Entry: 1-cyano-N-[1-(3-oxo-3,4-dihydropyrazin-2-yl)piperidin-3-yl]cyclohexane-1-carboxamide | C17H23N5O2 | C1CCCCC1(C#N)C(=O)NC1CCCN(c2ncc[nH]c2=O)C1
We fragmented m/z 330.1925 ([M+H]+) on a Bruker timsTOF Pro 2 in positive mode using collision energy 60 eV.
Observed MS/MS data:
- above 30% of base peak: 81.070	124.051	150.067
- 5-30%: 69.044	79.029	79.054	80.049	81.045	84.081	94.041	95.024	95.061	97.040	108.081	112.051	122.071	123.056	136.051	149.072	178.098
Ion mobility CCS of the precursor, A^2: 180.5
